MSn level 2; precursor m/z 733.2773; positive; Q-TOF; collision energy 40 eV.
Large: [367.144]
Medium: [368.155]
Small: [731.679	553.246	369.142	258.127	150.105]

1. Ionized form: [2M+H]+
2. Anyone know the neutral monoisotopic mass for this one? 366.1362
3. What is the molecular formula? C16H22N4O4S
4. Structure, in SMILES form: Cc1oc(S(=O)(=O)N(C)C)cc1C(=O)N1CCCC(c2ccn[nH]2)C1
